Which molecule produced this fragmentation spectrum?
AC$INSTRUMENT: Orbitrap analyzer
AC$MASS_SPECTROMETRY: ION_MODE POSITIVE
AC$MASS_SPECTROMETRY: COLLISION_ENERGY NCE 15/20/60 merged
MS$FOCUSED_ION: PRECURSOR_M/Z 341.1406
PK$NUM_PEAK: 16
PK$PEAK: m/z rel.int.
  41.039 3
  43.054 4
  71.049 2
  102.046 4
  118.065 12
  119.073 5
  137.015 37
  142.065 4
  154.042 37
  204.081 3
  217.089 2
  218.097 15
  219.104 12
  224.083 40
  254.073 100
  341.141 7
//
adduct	[M+H]+
formula	C20H21ClN2O
smiles	CC(C)C(=O)NCC(c1ccccc1Cl)c1c[nH]c2ccccc12
name	N-[2-(2-chlorophenyl)-2-(1H-indol-3-yl)ethyl]-2-methylpropanamide
